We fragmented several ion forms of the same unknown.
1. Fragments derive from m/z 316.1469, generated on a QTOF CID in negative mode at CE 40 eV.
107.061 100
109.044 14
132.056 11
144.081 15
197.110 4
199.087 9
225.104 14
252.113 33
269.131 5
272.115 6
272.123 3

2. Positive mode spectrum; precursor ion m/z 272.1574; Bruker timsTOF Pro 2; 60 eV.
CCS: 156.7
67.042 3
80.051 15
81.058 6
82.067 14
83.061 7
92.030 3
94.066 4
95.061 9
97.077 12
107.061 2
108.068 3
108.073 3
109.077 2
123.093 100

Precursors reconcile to 271.1487 from 316.1469 as [M+HCOO]-; 271.1501 from 272.1574 as [M+H]+.
formula	C13H19F2N3O
fragments	from the [M+H]+ precursor, 97.077 C5H9N2+; 95.061 C5H7N2+; 83.061 C4H7N2+; 82.067 C5H8N+; 81.058 C5H7N+
name	N-cyclopropyl-N-(2,2-difluoroethyl)-2-(3,5-dimethyl-1H-pyrazol-1-yl)propanamide
smiles	C(C(F)F)N(C(=O)C(C)n1nc(C)cc1C)C1CC1
